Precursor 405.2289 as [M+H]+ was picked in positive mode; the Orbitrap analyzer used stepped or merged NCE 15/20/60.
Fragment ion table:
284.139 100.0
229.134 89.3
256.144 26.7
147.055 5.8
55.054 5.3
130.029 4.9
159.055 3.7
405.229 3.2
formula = C24H28N4O2
smiles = c12ccccc1c(=O)n(CC(=O)Nc1ccc(C)cc1C)nc2N1CCCCCC1
name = 2-[4-(AZEPAN-1-YL)-1-OXO-1,2-DIHYDROPHTHALAZIN-2-YL]-N-(2,4-DIMETHYLPHENYL)ACETAMIDE
